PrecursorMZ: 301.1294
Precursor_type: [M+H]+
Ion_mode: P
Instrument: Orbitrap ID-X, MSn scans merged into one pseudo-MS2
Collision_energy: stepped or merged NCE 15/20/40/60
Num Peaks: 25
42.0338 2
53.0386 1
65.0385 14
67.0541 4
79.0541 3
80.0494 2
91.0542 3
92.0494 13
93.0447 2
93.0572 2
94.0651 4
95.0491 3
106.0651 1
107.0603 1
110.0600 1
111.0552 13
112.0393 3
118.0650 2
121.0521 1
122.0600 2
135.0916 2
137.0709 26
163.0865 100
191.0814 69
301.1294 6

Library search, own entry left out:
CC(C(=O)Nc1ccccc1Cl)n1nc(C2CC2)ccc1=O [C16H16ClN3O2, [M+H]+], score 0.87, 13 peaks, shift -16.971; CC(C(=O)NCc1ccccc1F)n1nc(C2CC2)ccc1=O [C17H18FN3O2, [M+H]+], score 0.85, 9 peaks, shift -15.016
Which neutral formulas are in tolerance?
C15H16N4O3 (-0.4 ppm), C10H17ClN8O (+2.5 ppm), C12H17FN4O4 (-4.2 ppm); 19 CHNOPSFCl formulas within 5 ppm
Elemental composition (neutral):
C15H16N4O3
Top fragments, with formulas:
191.0814 C10H11N2O2+, 163.0865 C9H11N2O+, 137.0709 C7H9N2O+, 111.0552 C5H7N2O+
2D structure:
c1(=O)cc2c(nn1C(C)C(=O)Nc1ncccc1O)CCC2
